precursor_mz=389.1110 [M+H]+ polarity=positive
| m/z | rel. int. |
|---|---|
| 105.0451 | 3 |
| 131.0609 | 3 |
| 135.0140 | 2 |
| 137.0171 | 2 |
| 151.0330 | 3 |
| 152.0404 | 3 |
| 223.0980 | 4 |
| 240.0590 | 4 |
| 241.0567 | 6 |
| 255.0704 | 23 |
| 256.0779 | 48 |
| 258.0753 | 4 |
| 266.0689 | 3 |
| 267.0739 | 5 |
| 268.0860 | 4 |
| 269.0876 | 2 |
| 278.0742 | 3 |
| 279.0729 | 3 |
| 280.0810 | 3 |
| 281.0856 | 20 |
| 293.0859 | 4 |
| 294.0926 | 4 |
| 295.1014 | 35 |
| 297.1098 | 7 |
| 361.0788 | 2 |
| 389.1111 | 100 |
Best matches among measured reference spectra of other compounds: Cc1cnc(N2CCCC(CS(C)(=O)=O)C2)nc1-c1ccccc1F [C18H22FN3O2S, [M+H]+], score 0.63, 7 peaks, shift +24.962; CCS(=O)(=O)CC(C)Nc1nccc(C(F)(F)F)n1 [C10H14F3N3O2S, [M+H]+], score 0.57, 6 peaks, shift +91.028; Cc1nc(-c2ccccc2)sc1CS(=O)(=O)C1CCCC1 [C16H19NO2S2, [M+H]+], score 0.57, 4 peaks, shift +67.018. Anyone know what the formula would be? C18H20N4O2S2. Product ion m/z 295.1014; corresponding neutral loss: C2H6O2S. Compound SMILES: c1ccncc1-c1nc(N2CC(S(=O)(=O)CC)C2)c2c(C)c(C)sc2n1. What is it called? 3-{4-[3-(ethanesulfonyl)azetidin-1-yl]-5,6-dimethylthieno[2,3-d]pyrimidin-2-yl}pyridine. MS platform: Bruker timsTOF Pro 2. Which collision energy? stepped 20/40/60 eV. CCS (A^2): 191.1.
